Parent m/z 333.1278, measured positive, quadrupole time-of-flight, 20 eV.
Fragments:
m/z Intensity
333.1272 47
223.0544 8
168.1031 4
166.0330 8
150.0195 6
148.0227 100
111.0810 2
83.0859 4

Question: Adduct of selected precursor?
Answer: [M+H]+
Question: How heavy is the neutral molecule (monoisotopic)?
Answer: 332.1195
Question: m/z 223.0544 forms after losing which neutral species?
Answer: C7H10O
Question: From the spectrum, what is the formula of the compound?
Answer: C17H20N2O3S
Question: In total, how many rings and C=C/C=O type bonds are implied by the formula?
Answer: 9
Question: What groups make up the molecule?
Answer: ester; amide; benzene ring; thiazole
Question: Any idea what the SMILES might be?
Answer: O=C(NCC(=O)OCc1nc2ccccc2s1)C1CCCCC1
